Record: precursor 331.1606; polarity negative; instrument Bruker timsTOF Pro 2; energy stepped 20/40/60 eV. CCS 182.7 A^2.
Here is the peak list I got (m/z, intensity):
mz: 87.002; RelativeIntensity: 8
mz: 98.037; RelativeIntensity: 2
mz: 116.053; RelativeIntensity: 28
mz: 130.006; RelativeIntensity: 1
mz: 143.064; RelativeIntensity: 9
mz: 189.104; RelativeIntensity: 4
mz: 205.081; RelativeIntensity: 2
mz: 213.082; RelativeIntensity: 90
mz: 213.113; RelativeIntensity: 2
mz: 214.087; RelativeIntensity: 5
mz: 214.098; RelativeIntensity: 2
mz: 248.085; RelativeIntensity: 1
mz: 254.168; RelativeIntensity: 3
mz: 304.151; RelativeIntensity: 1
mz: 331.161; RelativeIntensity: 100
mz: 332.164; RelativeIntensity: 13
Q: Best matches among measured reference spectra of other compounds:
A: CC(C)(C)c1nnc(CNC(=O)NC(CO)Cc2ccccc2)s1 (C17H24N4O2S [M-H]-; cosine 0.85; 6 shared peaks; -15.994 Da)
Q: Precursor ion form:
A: [M-H]-
Q: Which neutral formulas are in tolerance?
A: C9H26ClFN8S (+1.5 ppm), C17H24N4OS (+2.4 ppm), C22H21FN2 (-3.0 ppm); 36 CHNOPSFCl formulas within 10 ppm
Q: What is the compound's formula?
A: C17H24N4OS
Q: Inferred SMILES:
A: Cc1ccccc1CCNC(=O)NCc1nnc(C(C)(C)C)s1
Q: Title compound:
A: 3-[(5-tert-butyl-1,3,4-thiadiazol-2-yl)methyl]-1-[2-(2-methylphenyl)ethyl]urea
